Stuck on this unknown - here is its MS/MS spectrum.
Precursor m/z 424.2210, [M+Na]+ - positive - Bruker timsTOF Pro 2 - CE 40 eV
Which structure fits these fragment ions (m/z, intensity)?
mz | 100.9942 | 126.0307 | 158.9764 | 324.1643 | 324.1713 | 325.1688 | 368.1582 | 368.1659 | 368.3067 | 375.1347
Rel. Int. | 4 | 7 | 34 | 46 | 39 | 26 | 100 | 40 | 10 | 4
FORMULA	C22H31N3O4
SMILES	COc1ccc2c(ccn2CC(=O)N2CCC(NC(=O)OC(C)(C)C)CC2C)c1
